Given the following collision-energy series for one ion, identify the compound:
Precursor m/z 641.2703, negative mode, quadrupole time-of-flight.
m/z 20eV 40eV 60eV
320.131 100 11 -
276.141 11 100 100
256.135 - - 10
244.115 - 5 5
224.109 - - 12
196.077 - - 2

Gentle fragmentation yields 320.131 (C17H19FNO4-) as the main ion, while stronger fragmentation makes 276.141 (C16H19FNO2-) the main ion.
1. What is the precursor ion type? [2M-H]-
2. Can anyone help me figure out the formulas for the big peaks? 320.131 C17H19FNO4-, 276.141 C16H19FNO2-, 224.109 C15H14NO-
3. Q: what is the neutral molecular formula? C17H20FNO4
4. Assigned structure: COC1(CC(=O)N2CCc3cc(F)c(C(=O)O)cc3C2)CCC1
